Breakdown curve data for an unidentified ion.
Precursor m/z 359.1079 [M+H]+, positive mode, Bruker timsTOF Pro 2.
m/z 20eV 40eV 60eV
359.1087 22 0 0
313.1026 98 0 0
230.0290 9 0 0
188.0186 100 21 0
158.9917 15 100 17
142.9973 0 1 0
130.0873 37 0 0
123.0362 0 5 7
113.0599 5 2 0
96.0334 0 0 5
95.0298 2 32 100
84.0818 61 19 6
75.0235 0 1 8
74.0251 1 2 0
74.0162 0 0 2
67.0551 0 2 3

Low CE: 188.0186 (C7H7FNO2S+) most intense. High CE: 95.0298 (C6H4F+) most intense.
Q: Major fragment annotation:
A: 313.1026 C14H18FN2O3S+, 188.0186 C7H7FNO2S+, 158.9917 C6H4FO2S+, 130.0873 C6H12NO2+, 95.0298 C6H4F+, 84.0818 C5H10N+
Q: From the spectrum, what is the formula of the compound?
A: C15H19FN2O5S
Q: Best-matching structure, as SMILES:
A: O=C(CCNS(=O)(=O)c1ccc(F)cc1)NC(CC1CC1)C(=O)O
